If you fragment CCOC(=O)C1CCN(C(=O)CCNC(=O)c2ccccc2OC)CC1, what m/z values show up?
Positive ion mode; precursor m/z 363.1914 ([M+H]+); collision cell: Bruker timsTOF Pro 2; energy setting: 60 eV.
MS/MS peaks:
77.039 311 = C6H5+, 79.054 42 = C6H7+, 84.081 25 = C5H10N+, 92.026 89 = C6H4O+, 105.033 27 = C7H5O+, 112.076 25 = C6H10NO+
120.021 34 = C7H4O2+, 135.044 999 = C8H7O2+
Ion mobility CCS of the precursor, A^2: 192.4
